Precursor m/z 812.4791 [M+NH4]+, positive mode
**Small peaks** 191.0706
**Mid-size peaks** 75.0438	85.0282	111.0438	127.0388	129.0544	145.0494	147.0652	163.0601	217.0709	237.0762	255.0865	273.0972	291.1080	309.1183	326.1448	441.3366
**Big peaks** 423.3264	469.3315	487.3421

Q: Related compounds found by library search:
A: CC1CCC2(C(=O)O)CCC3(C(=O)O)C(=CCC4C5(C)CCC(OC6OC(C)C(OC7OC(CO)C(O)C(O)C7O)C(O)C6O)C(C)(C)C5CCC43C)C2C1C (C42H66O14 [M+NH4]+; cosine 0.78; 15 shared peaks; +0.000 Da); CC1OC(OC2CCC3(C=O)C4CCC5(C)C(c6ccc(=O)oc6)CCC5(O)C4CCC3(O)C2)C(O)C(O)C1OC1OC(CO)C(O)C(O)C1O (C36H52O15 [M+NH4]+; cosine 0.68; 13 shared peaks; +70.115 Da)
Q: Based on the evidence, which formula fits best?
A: C42H66O14
Q: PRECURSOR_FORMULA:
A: C42H70NO14+
Q: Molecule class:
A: Lipids and lipid-like molecules > Prenol lipids > Terpene glycosides
Q: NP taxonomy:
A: Terpenoids; Triterpenoids; Ursane and Taraxastane triterpenoids
Q: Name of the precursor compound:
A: Quinovic acid glycoside 2
Q: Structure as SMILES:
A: CC1CCC2(C(=O)O)CCC3(C(=O)O)C(=CCC4C5(C)CCC(OC6OC(C)C(O)C(OC7OC(CO)C(O)C(O)C7O)C6O)C(C)(C)C5CCC43C)C2C1C
Q: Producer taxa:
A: Uncaria tomentosa
Q: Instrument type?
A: Orbitrap ID-X
Q: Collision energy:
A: NCE 15
